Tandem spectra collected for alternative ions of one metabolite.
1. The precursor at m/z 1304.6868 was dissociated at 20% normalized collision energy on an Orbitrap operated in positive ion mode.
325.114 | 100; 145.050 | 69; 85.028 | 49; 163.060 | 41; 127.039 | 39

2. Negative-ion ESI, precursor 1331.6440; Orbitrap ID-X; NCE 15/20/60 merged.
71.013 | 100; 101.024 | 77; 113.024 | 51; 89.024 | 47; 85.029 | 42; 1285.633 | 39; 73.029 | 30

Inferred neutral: 1286.6530 from 1304.6868 as [M+NH4]+, 1286.6458 from 1331.6440 as [M+HCOO]-
1. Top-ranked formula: C60H102O29
2. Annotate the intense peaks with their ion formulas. from the [M+NH4]+ precursor, 325.114 C12H21O10+, 163.060 C6H11O5+, 145.050 C6H9O4+, 127.039 C6H7O3+, 85.028 C4H5O2+
3. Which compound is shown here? Mogroside V
4. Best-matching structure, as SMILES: OC1C(COC2OC(CO)C(O)C(O)C2O)OC(OC(CCC(C)C2CCC3(C)C4CC=C5C(CCC(OC6OC(COC7OC(CO)C(O)C(O)C7O)C(O)C(O)C6O)C5(C)C)C4(C)C(O)CC23C)C(C)(C)O)C(OC2OC(CO)C(O)C(O)C2O)C1O
